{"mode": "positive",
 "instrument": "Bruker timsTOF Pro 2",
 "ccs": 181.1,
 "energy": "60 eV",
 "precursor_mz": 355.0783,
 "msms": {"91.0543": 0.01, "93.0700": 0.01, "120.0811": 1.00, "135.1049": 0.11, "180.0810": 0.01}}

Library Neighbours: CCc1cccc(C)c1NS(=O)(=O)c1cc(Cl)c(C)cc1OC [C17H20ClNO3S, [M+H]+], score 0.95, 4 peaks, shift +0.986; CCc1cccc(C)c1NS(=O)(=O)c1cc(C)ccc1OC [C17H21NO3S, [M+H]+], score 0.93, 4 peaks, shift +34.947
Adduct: [M+H]+
Formula: C15H18N2O4S2
Rdbe: 8
Smiles: CCc1cccc(C)c1NS(=O)(=O)c1cccc(S(N)(=O)=O)c1
Name: N1-(2-ethyl-6-methylphenyl)benzene-1,3-disulfonamide
